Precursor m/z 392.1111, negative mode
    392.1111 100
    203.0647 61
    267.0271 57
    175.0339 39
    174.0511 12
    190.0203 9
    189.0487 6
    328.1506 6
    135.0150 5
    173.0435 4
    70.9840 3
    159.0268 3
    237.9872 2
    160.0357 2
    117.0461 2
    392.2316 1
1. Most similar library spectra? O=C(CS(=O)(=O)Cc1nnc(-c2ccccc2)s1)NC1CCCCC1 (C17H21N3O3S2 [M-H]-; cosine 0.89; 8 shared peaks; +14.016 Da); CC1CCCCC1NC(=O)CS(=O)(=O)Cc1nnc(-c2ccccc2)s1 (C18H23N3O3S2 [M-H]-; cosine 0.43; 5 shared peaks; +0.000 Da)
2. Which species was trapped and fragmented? [M-H]-
3. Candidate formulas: C18H20F5NOS (-0.5 ppm), C18H23N3O3S2 (+0.7 ppm), C10H17ClF5N9 (-8.1 ppm), C13H27Cl2FN3O3P (+8.3 ppm), C15H25ClN3O5P (-9.3 ppm); 140 CHNOPSFCl formulas within 10 ppm
4. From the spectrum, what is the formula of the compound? C18H23N3O3S2
5. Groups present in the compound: amide, sulfone, benzene ring
6. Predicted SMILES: CC(C(=O)NC1CCCCC1)S(=O)(=O)Cc1nnc(-c2ccccc2)s1
7. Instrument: Bruker timsTOF Pro 2
8. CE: 20/40/60 eV combined
9. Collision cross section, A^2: 194.0
